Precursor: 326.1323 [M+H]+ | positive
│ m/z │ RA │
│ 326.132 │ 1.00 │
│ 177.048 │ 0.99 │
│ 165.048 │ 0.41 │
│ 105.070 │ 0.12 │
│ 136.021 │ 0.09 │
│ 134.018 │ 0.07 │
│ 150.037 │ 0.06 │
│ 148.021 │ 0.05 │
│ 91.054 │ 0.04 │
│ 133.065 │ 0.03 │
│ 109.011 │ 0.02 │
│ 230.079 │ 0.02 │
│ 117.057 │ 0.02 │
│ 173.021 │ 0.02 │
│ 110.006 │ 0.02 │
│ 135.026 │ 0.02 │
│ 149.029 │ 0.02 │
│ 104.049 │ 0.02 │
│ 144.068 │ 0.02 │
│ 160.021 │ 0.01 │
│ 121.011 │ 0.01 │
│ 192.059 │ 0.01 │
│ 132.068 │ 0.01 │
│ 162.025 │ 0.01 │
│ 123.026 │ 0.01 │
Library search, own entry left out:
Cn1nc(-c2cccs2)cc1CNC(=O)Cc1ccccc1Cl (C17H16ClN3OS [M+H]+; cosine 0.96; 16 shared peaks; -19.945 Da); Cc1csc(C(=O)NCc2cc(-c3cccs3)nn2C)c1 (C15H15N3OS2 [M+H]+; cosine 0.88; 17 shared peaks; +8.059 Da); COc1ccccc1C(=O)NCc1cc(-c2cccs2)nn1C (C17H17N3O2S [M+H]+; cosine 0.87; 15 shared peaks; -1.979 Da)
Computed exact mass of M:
325.1249
Which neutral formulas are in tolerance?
C18H19N3OS (+0.4 ppm), C13H22F2NO4P (-1.3 ppm), C7H19ClF3N7O2 (+2.9 ppm), C13H19F4N3S (+4.4 ppm); 21 CHNOPSFCl formulas within 5 ppm
Elemental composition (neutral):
C18H19N3OS
The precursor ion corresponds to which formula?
C18H20N3OS+
Any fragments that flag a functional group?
91.054 = benzyl/tropylium
Deduced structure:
Cn1nc(-c2cccs2)cc1CNC(=O)CCc1ccccc1
Instrument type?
Orbitrap ID-X
Which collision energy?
NCE 20/30/60 merged
